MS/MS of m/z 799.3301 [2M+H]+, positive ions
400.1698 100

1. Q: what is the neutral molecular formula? C21H25N3O3S
2. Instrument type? Bruker timsTOF Pro 2
3. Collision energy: 20 eV
4. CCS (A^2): 280.9
